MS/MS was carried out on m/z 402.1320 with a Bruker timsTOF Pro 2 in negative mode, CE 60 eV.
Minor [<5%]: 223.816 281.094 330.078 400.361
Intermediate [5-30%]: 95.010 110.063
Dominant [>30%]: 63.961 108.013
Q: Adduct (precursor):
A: [M+HCOO]-
Q: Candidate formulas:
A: C13H22F3N3O3S (+1.1 ppm), C13H25FNO7P (-4.1 ppm), C10H23N5O7S (+5.5 ppm), C21H21F2NS (-6.9 ppm), C13H19F4N3O4 (+7.4 ppm); 71 CHNOPSFCl formulas within 10 ppm
Q: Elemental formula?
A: C13H22F3N3O3S
Q: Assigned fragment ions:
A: 108.013 C2H6NO2S-, 63.961 O2S-
Q: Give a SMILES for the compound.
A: CCC=CCNC(=O)N1CC(C(F)(F)F)C(S(=O)(=O)N(C)C)C1
